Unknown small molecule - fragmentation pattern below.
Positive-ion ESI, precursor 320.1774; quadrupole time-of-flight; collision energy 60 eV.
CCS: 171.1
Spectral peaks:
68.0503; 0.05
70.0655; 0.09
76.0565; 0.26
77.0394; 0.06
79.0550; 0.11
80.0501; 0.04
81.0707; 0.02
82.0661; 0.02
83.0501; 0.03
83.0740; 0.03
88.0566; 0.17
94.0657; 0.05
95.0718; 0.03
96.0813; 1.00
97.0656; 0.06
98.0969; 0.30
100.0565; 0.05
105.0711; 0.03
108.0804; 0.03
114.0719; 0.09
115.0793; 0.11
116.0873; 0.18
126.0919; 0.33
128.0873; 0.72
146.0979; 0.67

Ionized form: [M+H]+
Give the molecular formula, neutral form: C17H22FN3O2
Identify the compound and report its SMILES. Cc1ccccc1Cc1noc(CN2CCCC(F)(CO)C2)n1
